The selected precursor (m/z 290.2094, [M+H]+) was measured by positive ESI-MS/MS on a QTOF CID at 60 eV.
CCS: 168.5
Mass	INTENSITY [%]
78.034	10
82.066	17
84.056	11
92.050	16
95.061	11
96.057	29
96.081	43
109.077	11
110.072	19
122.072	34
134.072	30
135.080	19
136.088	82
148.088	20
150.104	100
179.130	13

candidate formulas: C11H24FN7O (-1.8 ppm), C14H23N7 (+2.2 ppm), C13H28ClN5 (-4.1 ppm), C11H27N7S (-9.5 ppm); 7 CHNOPSFCl formulas within 10 ppm
formula: C14H23N7
precursor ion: C14H24N7+
fragments: 150.104 C8H12N3+; 136.088 C7H10N3+; 134.072 C7H8N3+; 122.072 C6H8N3+; 96.081 C6H10N+
rdbe: 7
groups: tertiary amine, piperidine
smiles: n1cnc(CN2CCCCC2c2n[nH]c(C)n2)n1CCC
